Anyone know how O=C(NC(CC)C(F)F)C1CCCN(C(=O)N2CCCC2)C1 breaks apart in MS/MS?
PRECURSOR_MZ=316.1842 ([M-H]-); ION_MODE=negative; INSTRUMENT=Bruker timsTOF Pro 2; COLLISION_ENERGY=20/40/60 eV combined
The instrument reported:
(121.054 34) | (122.099 30) | (132.081 66) | (150.093 1000) | (177.101 23) | (276.170 69) [C15H22N3O2-] | (316.184 714) [C15H24F2N3O2-]
Collision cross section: 176.3
